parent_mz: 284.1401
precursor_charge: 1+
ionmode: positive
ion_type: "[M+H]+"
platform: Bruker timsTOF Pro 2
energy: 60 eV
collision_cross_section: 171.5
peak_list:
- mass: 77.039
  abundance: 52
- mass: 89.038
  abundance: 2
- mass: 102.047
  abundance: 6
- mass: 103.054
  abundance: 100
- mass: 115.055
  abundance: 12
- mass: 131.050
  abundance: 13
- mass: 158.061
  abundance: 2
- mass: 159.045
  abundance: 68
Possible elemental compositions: C10H23Cl2N5 (-0.8 ppm), C8H19ClFN7O (+1.6 ppm), C16H17N3O2 (+2.6 ppm), C9H14FN9O (+8.1 ppm); 20 CHNOPSFCl formulas within 10 ppm
Identify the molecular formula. C16H17N3O2
The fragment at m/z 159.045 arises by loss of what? C6H11N3
Substructures: amide, benzene ring, furan, imidazole
Give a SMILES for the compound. Cc1c(C(=O)NC(C)Cn2ccnc2)oc2ccccc12
